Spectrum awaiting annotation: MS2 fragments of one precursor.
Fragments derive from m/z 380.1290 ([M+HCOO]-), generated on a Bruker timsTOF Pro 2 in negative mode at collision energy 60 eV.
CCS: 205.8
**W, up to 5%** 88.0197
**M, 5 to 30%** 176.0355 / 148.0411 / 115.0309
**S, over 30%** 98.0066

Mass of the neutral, [M+HCOO]- basis: 380.1290 - 44.9982 = 335.1308 Da
formula_candidates=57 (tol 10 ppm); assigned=C16H21N3O3S; error=+1.3 ppm; rdbe=8
Key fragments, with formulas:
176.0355 C9H6NO3-, loss of C8H16N2O2S
148.0411 C8H6NO2-, loss of C9H16N2O3S
98.0066 C4H4NS-, loss of C13H18N2O5
We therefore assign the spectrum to CCOc1ccc(CNC(=O)NCc2scnc2C)cc1OC, a compound of formula C16H21N3O3S.
